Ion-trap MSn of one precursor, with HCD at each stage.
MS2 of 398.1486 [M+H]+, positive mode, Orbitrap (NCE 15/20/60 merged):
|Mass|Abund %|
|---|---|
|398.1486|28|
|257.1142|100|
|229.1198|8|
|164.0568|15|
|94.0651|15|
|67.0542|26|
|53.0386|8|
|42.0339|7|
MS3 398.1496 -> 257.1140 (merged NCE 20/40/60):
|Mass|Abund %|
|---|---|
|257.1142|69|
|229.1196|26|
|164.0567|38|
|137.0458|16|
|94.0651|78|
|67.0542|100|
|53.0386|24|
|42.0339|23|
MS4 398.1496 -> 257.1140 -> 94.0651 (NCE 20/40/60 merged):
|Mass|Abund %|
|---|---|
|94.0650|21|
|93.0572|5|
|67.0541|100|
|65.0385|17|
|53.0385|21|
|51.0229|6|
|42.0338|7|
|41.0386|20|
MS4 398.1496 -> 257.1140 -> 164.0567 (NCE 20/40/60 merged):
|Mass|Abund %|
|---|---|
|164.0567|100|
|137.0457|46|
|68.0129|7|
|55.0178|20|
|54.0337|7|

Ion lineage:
C19H21ClN7O+ -(C7H8ClN)-> C12H13N6O+ -(C6H5N5O)-> C6H8N+
Give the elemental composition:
C19H20ClN7O
Which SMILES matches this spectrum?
n1nc(-n2cncn2)ccc1N1CCCC(C(=O)Nc2ccc(C)cc2Cl)C1
